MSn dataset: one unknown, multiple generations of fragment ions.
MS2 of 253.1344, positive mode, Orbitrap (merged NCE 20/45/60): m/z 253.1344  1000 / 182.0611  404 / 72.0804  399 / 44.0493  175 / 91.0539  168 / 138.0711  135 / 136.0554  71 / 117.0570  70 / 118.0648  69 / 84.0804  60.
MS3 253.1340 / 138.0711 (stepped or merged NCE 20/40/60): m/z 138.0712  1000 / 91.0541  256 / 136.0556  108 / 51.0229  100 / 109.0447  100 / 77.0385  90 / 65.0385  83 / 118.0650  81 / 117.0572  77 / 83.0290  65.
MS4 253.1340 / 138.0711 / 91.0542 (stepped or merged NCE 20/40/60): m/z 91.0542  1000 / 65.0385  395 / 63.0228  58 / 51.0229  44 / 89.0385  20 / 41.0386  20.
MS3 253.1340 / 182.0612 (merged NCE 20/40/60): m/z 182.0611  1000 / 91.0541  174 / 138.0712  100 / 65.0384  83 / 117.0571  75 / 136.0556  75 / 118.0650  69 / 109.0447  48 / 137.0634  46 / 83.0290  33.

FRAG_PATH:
C13H18FN2O2+, minus C5H9NO2 gives C8H9FN+, minus CH2FN gives C7H7+
C13H18FN2O2+, minus C4H9N gives C9H9FNO2+
How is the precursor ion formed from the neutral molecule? [M+H]+. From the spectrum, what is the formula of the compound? C13H17FN2O2. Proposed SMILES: CCN1CCN(c2ccc(C(=O)O)cc2F)CC1.
